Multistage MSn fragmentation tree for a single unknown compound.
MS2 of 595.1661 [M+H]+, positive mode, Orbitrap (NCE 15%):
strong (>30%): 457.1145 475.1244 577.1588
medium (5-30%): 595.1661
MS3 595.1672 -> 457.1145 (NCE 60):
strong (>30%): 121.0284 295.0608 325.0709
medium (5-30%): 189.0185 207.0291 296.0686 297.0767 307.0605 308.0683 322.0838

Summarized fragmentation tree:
C27H31O15+ -(C4H10O5)-> C23H21O10+
{"formula": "C27H30O15", "smiles": "O=c1cc(-c2ccc(O)cc2)oc2c(C3OC(CO)C(O)C(O)C3O)c(O)c(C3OC(CO)C(O)C(O)C3O)c(O)c12", "name": "Vicenin 2"}
